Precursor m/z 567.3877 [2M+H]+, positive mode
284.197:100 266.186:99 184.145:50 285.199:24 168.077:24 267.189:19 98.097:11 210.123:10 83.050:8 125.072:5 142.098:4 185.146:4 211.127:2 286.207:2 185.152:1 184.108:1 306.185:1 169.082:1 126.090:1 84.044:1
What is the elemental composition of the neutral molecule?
C14H25N3O3
Write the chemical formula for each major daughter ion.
284.197 C14H26N3O3+, 266.186 C14H24N3O2+, 184.145 C9H18N3O+
Proposed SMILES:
CC(C)N1C(=O)NC2CN(C(=O)CC(C)(C)O)CCC21
Instrument:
Bruker timsTOF Pro 2
Collision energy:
20/40/60 eV combined
CCS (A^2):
226.9
